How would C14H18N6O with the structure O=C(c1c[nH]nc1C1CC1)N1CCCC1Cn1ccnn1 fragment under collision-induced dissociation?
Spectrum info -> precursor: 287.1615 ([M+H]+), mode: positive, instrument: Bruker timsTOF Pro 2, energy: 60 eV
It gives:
MZ	rel. int.	ion
68.013	8	C3H2NO+
77.038	12
78.034	13	C5H4N+
80.050	100	C5H6N+
81.044	10	C4H5N2+
82.065	5	C5H8N+
84.082	25	C5H10N+
92.038	12
92.049	9	C6H6N+
106.041	14	C5H4N3+
108.033	19
108.044	50	C6H6NO+
117.044	12	C7H5N2+
135.056	72	C7H7N2O+
147.091	13
159.041	10
168.094	10
176.106	12
CCS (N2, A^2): 234.3
